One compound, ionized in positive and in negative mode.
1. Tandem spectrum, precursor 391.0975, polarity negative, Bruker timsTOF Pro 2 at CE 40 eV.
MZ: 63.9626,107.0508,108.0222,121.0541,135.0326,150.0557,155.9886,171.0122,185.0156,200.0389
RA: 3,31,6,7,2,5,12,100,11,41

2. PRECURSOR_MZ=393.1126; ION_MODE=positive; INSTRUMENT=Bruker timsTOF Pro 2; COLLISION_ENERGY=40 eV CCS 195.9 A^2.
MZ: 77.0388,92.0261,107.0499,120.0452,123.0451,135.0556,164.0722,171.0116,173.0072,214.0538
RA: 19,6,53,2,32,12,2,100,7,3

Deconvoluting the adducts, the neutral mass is 392.1048 from 391.0975 as [M-H]-; 392.1053 from 393.1126 as [M+H]+.
Determine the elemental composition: C18H20N2O6S
Fragment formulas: from the [M-H]- precursor, 200.0389 C8H10NO3S-; 171.0122 C7H7O3S-; 155.9886 C6H4O3S-; 121.0541 C7H7NO-; 107.0508 C7H7O-
Best-matching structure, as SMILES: COC(=O)c1ccc(NC(=O)CN(C)S(=O)(=O)c2ccc(OC)cc2)cc1
